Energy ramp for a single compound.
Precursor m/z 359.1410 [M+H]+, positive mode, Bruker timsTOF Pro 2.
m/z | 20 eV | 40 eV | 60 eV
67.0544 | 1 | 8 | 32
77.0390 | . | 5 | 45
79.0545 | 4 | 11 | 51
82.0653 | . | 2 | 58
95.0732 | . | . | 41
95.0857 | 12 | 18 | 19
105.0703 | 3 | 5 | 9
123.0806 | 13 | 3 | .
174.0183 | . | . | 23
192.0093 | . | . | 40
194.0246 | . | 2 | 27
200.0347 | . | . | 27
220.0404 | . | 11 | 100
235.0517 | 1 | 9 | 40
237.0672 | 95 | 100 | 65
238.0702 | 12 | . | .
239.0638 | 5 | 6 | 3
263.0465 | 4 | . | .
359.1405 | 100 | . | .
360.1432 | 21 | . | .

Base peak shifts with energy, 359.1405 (C17H22F3N2OS+) first, then 220.0404 (C9H9F3NS+) at the top of the ramp.
{"fragments": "237.0672 C9H12F3N2S+; 235.0517 C9H10F3N2S+; 220.0404 C9H9F3NS+; 194.0246 C7H7F3NS+; 192.0093 C7H5F3NS+; 174.0183 C7H6F2NS+; 123.0806 C8H11O+; 95.0857 C7H11+", "formula": "C17H21F3N2OS", "smiles": "O=C(C1CC1C1CCC1)N1CCC(c2nc(C(F)(F)F)cs2)CC1"}
